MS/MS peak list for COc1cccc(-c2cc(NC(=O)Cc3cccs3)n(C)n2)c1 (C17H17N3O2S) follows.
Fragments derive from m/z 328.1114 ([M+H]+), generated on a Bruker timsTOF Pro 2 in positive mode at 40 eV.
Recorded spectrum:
83.024:8 97.011:14 148.073:4 161.095:7 162.090:2 172.063:2 175.051:4 187.078:11 189.090:23 204.114:51 215.069:37 230.093:100
Collision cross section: 182.6
